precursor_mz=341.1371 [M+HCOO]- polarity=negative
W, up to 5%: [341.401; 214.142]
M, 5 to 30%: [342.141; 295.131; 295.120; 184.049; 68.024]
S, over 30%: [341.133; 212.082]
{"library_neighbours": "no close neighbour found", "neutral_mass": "296.1386", "formula": "C15H16N6O", "smiles": "OC1(Cn2ccnn2)CCN(c2cnc3ccccc3n2)C1", "instrument": "Bruker timsTOF Pro 2", "collision_energy": "20 eV", "ccs": "193.1"}
